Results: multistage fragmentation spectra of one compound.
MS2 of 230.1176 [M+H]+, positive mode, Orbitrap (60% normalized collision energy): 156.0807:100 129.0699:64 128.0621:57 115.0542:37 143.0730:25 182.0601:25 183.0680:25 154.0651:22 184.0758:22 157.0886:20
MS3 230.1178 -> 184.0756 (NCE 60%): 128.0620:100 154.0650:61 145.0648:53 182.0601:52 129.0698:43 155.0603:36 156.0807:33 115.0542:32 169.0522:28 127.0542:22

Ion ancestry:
C14H16NO2+ -(C2H6O)-> C12H10NO+
formula: C14H15NO2
smiles: CCn1cc(-c2ccccc2)c(C(=O)O)c1C
name: 1-Ethyl-2-methyl-4-phenyl-1H-pyrrole-3-carboxylic acid
